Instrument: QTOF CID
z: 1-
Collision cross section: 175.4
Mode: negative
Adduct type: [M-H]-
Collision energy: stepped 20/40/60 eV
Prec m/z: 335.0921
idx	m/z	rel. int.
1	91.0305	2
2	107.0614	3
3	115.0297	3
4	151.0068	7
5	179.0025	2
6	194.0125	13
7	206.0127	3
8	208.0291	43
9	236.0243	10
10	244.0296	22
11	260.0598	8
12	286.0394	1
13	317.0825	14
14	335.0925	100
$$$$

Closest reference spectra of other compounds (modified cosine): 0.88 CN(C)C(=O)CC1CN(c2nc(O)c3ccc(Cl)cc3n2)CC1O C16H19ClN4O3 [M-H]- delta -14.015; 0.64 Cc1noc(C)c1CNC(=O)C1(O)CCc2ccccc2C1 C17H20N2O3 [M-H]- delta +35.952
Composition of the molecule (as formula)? C15H17ClN4O3
Formula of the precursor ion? C15H16ClN4O3-
Which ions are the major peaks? 317.0825 C15H14ClN4O2-; 244.0296 C12H7ClN3O-; 208.0291 C9H7ClN3O-
2D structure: CNC(=O)CC1CN(c2nc(O)c3ccc(Cl)cc3n2)CC1O
